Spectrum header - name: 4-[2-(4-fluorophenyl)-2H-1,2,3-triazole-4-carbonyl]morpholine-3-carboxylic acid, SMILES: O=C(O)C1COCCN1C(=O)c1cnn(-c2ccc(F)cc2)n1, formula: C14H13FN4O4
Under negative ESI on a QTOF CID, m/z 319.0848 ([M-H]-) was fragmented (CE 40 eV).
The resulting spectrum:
#mz, norm. int. %
110.042, 61
115.030, 5
135.036, 100
136.056, 3
160.031, 6
162.047, 39
Ion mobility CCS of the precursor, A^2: 176.1
